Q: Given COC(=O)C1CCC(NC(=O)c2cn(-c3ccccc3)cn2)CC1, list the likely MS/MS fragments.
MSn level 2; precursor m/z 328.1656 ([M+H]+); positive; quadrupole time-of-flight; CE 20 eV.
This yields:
STRONG: 171.0557 [C10H7N2O+]	188.0822 [C10H10N3O+]	328.1657 [C18H22N3O3+]. MEDIUM: 141.0913 [C8H13O2+]	109.0649 [C7H9O+]	81.0696 [C6H9+]. WEAK: 296.1389 [C17H18N3O2+]	170.0712 [C10H8N3+].
Collision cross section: 190.8
